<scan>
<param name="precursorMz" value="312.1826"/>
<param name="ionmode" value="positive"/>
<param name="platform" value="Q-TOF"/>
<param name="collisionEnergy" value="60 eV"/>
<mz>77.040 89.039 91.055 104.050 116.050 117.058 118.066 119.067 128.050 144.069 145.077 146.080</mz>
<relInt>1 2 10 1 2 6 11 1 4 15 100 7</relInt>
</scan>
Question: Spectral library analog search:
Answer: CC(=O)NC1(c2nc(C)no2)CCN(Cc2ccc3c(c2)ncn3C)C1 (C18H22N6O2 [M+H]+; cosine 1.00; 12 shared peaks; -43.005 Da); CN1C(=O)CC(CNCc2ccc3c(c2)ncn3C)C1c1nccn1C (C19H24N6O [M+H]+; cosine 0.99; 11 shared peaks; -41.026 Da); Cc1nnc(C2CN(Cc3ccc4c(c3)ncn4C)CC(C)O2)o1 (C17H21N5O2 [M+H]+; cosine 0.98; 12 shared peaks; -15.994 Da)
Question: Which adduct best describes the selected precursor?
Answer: [M+H]+
Question: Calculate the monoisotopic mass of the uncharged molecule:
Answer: 311.1746
Question: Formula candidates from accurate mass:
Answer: C17H21N5O (+2.3 ppm), C16H26ClN3O (-3.6 ppm), C17H29NS2 (+3.8 ppm), C9H25N7O3S (+4.4 ppm); 21 CHNOPSFCl formulas within 10 ppm
Question: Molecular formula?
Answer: C17H21N5O
Question: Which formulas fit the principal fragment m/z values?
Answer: 145.077 C9H9N2+, 144.069 C9H8N2+, 91.055 C7H7+
Question: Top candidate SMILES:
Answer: COC1CC(c2ncc[nH]2)N(Cc2ccc3c(c2)ncn3C)C1
